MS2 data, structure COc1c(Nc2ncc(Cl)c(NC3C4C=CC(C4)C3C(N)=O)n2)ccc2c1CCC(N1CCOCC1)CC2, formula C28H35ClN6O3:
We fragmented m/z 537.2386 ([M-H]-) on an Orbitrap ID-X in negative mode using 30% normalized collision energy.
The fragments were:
Large (>30%):
471.1897 [C23H28ClN6O3-]
Medium (5-30%):
428.1840 [C22H27ClN5O2-]
Small (<5%):
402.1677 456.1675 [C22H25ClN6O3-]
